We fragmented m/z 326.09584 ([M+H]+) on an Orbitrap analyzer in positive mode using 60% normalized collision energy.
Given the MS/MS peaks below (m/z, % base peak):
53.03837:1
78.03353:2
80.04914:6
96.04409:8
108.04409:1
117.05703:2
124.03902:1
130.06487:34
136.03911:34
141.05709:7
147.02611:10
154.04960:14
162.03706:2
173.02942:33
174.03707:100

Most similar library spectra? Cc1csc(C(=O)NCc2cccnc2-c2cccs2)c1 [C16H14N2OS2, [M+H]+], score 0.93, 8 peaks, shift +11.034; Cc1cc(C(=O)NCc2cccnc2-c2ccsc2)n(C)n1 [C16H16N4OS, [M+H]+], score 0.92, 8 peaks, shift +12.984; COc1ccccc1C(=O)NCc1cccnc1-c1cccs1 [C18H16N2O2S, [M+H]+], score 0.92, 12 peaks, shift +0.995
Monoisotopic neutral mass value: 325.0885
Write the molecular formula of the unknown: C17H15N3O2S
Ring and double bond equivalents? 12
Predicted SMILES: COc1ncccc1C(=O)NCc1cccnc1-c1ccsc1
